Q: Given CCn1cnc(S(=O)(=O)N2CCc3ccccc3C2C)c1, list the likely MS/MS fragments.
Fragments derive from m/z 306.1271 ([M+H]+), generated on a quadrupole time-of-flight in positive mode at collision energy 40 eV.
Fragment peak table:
91.055|1.00 C7H7+, 95.061|0.09 C5H7N2+, 104.063|0.06 C8H8+, 105.071|0.06 C8H9+, 115.055|0.15 C9H7+, 116.063|0.29 C9H8+, 129.071|0.35 C10H9+, 130.078|0.39 C10H10+, 131.086|0.70 C10H11+, 132.083|0.28, 146.097|0.11 C10H12N+, 159.023|0.23
Ion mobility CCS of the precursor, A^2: 167.6
